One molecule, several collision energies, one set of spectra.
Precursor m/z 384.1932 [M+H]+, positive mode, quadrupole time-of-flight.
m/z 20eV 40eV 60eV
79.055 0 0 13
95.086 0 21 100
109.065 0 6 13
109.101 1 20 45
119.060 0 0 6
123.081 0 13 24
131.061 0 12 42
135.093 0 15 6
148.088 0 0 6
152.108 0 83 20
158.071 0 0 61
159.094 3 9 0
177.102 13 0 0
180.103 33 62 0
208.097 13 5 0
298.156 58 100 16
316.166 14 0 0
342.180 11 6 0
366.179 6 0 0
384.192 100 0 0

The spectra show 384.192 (C21H26N3O4+) as the strongest signal at low energy, with 95.086 (C7H11+) taking its place at high energy.
Identify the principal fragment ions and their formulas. 342.180 C19H24N3O3+; 316.166 C17H22N3O3+; 298.156 C17H20N3O2+; 208.097 C11H14NO3+; 180.103 C10H14NO2+; 177.102 C10H13N2O+; 158.071 C9H8N3+; 152.108 C9H14NO+
What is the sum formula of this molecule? C21H25N3O4
Resolved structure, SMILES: CC1CC(=O)Nc2ccccc2N1C(=O)CN1C(=O)CC2(CCCCC2)C1=O
Structure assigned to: 2-[2-(2-methyl-4-oxo-2,3,4,5-tetrahydro-1H-1,5-benzodiazepin-1-yl)-2-oxoethyl]-2-azaspiro[4.5]decane-1,3-dione
